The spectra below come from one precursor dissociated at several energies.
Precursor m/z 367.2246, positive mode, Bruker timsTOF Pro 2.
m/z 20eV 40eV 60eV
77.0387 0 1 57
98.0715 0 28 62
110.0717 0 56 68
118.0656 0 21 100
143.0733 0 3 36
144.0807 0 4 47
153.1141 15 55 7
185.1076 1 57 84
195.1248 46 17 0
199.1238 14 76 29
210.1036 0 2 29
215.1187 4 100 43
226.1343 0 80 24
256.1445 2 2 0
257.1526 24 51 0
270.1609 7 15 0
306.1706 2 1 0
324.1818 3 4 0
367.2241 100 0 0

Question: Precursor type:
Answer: [M+H]+
Question: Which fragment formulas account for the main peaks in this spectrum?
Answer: 270.1609 C16H20N3O+, 257.1526 C13H17N6+, 226.1343 C14H16N3+, 215.1187 C13H15N2O+, 210.1036 C13H12N3+, 199.1238 C13H15N2+, 195.1248 C9H15N4O+, 185.1076 C12H13N2+
Question: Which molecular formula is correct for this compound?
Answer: C20H26N6O
Question: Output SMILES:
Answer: CCc1nc(CN2CCOCC2c2c(C)nn(-c3ccccc3)c2C)n[nH]1
